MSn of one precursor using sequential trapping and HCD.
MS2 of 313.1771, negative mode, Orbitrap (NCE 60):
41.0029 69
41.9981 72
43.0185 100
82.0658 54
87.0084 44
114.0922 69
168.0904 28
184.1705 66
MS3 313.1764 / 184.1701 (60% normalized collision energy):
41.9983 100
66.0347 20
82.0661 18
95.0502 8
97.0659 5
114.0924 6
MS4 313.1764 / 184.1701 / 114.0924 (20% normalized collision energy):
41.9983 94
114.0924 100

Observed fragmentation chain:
C15H25N2O5-, minus C4H3NO4 gives C11H22NO-, minus C5H10 gives C6H12NO-
Which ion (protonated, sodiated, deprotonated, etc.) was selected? [M-H]-
Which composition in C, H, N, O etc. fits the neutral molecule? C15H26N2O5
Compound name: e-64c
Canonical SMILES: CC(C)CCNC(=O)C(CC(C)C)NC(=O)C1OC1C(=O)O
